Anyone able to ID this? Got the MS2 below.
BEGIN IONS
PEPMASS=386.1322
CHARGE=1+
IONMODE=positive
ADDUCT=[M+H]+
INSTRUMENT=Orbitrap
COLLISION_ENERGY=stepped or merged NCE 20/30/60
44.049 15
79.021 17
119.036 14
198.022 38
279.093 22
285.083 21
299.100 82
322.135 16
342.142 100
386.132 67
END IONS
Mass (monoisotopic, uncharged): 385.1238. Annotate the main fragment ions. 342.142 C19H18F2N3O+; 299.100 C17H13F2N2O+; 285.083 C16H11F2N2O+; 279.093 C17H12FN2O+; 198.022 C11H3FN2O+. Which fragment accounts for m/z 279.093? C17H12FN2O+. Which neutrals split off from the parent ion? CO2 (carbon dioxide) to 342.142. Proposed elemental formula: C20H17F2N3O3. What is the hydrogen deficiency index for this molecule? 13. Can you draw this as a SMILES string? O=C(O)c1cn(-c2ccc(F)cc2)c2cc(N3CCNCC3)c(F)cc2c1=O. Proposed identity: Sarafloxacin.
